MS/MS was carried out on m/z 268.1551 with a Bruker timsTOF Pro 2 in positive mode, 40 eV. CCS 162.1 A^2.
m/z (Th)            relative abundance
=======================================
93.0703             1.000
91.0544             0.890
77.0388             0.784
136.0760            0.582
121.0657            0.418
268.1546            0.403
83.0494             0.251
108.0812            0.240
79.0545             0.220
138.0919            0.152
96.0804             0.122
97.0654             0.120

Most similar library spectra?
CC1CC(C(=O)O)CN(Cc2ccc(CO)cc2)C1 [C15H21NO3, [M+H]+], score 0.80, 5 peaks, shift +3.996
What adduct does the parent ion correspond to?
[M+H]+
Formula:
C14H21NO4
Which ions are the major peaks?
136.0760 C8H10NO+; 121.0657 C8H9O+; 108.0812 C7H10N+; 93.0703 C7H9+; 91.0544 C7H7+; 83.0494 C5H7O+; 79.0545 C6H7+; 77.0388 C6H5+
double_bond_equivalents:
5
Functional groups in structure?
carboxylic acid, amide, piperidine
Can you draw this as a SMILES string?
CCC1(C(=O)N2CCC3(CC2)CC3C(=O)O)COC1
Exam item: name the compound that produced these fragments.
6-(3-ethyloxetane-3-carbonyl)-6-azaspiro[2.5]octane-1-carboxylic acid
